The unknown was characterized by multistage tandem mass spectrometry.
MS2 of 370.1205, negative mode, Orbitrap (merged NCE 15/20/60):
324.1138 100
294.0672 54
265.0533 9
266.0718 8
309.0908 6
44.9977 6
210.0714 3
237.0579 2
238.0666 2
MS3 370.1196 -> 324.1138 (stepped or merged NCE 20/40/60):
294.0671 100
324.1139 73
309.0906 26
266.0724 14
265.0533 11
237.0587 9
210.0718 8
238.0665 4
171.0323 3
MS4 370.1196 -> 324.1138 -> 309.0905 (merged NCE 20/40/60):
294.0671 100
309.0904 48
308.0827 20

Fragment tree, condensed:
C19H17FN3O4- -(CH2O2)-> C18H15FN3O2- -(CH3)-> C17H12FN3O2-
{"adduct": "[M+HCOO]-", "formula": "C18H16FN3O2", "class": "Benzenoids > Phenol ethers > Anisoles", "smiles": "c1(OC)cc2c(cc1OC)-c1[nH]nc(Nc3cccc(F)c3)c1C2"}
